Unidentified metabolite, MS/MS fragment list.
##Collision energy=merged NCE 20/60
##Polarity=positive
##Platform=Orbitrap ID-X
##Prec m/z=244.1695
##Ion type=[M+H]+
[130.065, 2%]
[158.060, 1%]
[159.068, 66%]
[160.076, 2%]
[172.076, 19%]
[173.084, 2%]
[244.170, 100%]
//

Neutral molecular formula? C16H21NO. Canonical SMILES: CCCCCCCc1cc(=O)c2ccccc2[nH]1. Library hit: 2-heptylquinolin-4(1H)-one.
